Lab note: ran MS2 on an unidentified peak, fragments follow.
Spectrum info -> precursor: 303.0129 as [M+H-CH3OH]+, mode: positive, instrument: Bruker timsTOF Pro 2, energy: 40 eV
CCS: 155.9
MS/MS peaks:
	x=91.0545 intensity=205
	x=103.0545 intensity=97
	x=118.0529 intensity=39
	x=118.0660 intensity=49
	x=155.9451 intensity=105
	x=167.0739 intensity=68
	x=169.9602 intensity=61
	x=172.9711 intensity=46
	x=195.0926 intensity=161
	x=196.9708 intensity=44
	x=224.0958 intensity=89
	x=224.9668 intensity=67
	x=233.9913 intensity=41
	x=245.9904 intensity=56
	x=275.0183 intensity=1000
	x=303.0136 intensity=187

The [M+H-CH3OH]+ assignment implies a neutral mass of 303.0129 + 31.0189 = 334.0318 Da.
Allowing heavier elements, C15H15BrN2O2 fits at +0.4 ppm (RDBE 9).
Subformula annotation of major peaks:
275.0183 C13H12BrN2+, loss of carbon monoxide (CO)
195.0926 C13H11N2+, loss of CHBrO
155.9451 C5H3BrN+, loss of C9H9NO
103.0545 C8H7+, loss of C6H5BrN2O
91.0545 C7H7+, loss of C7H5BrN2O; benzyl/tropylium
Best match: (2R)-N-(5-bromopyridin-2-yl)-2-methoxy-N-methyl-2-phenylacetamide (C15H15BrN2O2), SMILES COC(C(=O)N(C)c1ccc(Br)cn1)c1ccccc1
